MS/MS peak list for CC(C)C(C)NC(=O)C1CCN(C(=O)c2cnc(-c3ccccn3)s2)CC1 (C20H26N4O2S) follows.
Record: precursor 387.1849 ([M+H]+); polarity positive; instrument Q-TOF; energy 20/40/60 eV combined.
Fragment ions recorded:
111.0927 <0.03> C6H11N2+
112.0772 <0.06> C6H10NO+
161.0178 <0.63> C8H5N2S+
189.0128 <0.97> C9H5N2OS+
225.1605 <0.02> C12H21N2O2+
272.0865 <0.05> C14H14N3OS+
300.0823 <0.07>
387.1858 <1.00> C20H27N4O2S+
Collision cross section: 198.6
